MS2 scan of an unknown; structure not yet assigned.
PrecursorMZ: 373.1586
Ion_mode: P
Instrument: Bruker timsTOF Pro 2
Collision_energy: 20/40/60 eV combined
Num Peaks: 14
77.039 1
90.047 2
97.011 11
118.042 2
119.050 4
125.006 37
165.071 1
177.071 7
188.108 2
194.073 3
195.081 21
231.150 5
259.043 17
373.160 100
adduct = [M+H]+
neutral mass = 372.1508
formula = C20H24N2O3S
rdbe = 10
groups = amide, secondary amine, benzene ring, pyrrolidine
smiles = CNCC1CCN(C(=O)c2ccccc2CS(=O)(=O)c2ccccc2)C1
